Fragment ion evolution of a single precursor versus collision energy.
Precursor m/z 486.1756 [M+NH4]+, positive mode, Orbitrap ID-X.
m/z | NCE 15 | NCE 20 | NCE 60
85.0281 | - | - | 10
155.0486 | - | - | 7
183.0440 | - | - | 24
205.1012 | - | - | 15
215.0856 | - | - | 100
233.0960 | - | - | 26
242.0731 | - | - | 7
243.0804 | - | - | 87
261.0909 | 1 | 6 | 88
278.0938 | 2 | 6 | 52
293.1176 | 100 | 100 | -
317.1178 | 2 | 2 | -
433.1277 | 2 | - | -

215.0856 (C17H11+) becomes the base peak at high energy, while 293.1176 (C19H17O3+) holds that role at low energy.
For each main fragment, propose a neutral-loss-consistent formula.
293.1176 C19H17O3+, 278.0938 C18H14O3+, 261.0909 C18H13O2+, 243.0804 C18H11O+, 233.0960 C17H13O+, 215.0856 C17H11+, 183.0440 C12H7O2+, 85.0281 C4H5O2+
Chemical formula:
C25H24O9
Inferred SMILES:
COc1c(-c2ccccc2)cc(OC2OC(C(=O)O)C(O)C(O)C2O)c(-c2ccccc2)c1O
Name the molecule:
Echoside B
